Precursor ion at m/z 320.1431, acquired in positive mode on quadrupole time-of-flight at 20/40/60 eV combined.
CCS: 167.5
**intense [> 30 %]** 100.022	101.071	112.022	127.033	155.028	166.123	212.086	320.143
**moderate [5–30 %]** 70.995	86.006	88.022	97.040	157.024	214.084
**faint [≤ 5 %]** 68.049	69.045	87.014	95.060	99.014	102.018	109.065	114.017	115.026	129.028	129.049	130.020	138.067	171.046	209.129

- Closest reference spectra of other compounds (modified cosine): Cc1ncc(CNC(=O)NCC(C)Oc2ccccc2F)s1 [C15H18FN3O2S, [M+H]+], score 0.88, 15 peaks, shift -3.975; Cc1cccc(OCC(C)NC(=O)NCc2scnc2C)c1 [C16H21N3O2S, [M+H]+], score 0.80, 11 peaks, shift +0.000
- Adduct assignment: [M+H]+
- Deduce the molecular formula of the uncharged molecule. C16H21N3O2S
- Which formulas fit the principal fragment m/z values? 155.028 C6H7N2OS+, 127.033 C5H7N2S+, 112.022 C5H6NS+
- Structure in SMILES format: Cc1ncc(CNC(=O)NCC(C)Oc2ccccc2C)s1
